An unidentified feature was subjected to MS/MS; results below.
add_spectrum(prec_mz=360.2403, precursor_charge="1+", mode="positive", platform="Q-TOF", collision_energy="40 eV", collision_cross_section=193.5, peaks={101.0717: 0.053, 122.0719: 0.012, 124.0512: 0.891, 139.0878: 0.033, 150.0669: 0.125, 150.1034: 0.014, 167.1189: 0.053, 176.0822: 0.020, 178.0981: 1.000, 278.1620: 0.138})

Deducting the [M+H]+ adduct from the precursor gives 360.2403 - 1.0073 = 359.2330 Da.
For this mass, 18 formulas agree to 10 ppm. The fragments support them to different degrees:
C16H30FN5O3 -0.7 ppm, 99%
C10H31FN9O2P +2.2 ppm, 100%
C19H29N5O2 +2.5 ppm, 100%
Result: C19H29N5O2 (+2.5 ppm, RDBE 8). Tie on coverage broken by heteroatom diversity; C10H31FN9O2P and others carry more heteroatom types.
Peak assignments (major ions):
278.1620 C13H20N5O2+, loss of C6H10
178.0981 C9H12N3O+, loss of C10H18N2O
167.1189 C9H15N2O+, loss of C10H15N3O
150.0669 C7H8N3O+, loss of C12H22N2O
139.0878 C7H11N2O+, loss of C12H19N3O
124.0512 C5H6N3O+, loss of C14H24N2O
101.0717 C4H9N2O+, loss of C15H21N3O
Likely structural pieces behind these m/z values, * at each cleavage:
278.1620 *Oc1cncc(N2CCC(N3CCCNC3=O)CC2)n1
178.0981 *Oc1cncc(N2CCC(*)CC2)n1
167.1189 *CCC(CC*)N1CCCNC1=O
101.0717 *N1CCCNC1=O
Confirmed: O=C1NCCCN1C1CCN(c2cncc(OC3CCCCC3)n2)CC1 (C19H29N5O2).
